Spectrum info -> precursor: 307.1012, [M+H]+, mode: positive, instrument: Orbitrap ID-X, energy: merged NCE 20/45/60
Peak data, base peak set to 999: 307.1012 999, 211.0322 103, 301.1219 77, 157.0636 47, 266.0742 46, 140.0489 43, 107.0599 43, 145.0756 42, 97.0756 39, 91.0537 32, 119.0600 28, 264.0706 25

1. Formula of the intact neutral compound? C17H14N4S
2. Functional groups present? benzene ring, thiophene, pyrazole, pyrimidine
3. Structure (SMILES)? Cc1cc(C)n(-c2ncnc3sc(-c4ccccc4)cc23)n1
